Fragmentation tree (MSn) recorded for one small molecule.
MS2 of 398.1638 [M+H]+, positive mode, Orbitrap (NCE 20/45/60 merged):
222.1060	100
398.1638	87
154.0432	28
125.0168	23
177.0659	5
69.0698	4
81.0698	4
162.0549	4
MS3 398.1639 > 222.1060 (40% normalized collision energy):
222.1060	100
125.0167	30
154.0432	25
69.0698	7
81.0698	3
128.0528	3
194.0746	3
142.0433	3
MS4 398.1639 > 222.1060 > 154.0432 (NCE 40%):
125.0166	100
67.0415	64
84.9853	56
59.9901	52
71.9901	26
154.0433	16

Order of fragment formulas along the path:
C20H24N5O2S+ -(C9H8N2O2)-> C11H16N3S+ -(C5H8)-> C6H8N3S+
Formula: C20H23N5O2S
Smiles: C(C1CCN(c2nnc(C3CC3)s2)CC1)n1cnc2cc(OC)ccc2c1=O
